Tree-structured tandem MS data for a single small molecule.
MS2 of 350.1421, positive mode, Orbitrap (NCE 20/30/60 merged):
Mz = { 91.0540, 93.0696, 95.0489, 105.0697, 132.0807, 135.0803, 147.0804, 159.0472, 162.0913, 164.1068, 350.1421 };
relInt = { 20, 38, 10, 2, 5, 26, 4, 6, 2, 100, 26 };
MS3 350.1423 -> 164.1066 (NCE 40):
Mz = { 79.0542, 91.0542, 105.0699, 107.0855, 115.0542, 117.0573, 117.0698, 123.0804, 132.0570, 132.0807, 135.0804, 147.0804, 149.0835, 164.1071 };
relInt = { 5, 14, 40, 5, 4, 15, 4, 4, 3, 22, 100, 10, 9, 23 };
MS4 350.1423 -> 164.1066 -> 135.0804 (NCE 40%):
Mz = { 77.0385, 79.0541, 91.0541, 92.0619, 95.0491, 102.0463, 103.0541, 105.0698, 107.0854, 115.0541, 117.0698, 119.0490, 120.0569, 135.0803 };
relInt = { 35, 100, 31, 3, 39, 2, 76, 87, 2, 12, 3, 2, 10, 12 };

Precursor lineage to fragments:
C18H24NO4S+ -(C8H10O3S)-> C10H14NO+ -(CH3N)-> C9H11O+
- How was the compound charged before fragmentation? [M+H]+
- Deduce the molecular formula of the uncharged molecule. C18H23NO4S
- Inferred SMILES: COc1cccc2c1CCN(C(=O)C1CC13CCS(=O)(=O)CC3)C2
